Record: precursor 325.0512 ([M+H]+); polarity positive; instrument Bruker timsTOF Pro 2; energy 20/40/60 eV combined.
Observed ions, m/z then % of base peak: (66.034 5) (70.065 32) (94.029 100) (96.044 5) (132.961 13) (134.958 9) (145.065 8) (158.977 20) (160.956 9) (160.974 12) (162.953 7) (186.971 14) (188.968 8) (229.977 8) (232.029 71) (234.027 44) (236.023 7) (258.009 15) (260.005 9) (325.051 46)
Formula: C15H14Cl2N2O2
Groups: amide, benzene ring, pyrrolidine, aryl chloride
Smiles: O=C(c1ccc[nH]1)N1CCC(Oc2ccc(Cl)c(Cl)c2)C1
